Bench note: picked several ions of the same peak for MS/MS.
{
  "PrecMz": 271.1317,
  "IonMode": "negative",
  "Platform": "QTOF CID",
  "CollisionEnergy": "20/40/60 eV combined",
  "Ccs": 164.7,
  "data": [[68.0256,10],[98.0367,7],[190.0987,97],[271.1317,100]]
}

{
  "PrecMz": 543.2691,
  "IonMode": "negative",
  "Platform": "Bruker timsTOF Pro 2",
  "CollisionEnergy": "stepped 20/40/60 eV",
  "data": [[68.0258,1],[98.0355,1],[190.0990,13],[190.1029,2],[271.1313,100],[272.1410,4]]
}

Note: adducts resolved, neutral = 272.1390 from 271.1317 as [M-H]-; 272.1382 from 543.2691 as [2M-H]-.
Which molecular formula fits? C13H16N6O. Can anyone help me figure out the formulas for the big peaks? from the [M-H]- precursor, 190.0987 C10H12N3O-; 68.0256 C2H2N3-. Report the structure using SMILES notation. N(Cc1c[nH]nn1)C(=O)c1cccnc1N1CCCC1.
